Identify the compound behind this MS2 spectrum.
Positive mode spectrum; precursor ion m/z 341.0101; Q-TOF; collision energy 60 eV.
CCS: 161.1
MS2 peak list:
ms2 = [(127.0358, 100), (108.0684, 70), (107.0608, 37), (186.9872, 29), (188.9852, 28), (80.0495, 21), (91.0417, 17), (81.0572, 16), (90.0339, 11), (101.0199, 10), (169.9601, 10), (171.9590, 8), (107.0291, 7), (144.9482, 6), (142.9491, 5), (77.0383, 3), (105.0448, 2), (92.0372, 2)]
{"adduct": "[M+H]+", "formula": "C14H11BrF2N2O", "smiles": "Cc1cnc(NC(=O)Cc2cccc(F)c2F)c(Br)c1", "name": "N-(3-bromo-5-methylpyridin-2-yl)-2-(2,3-difluorophenyl)acetamide"}
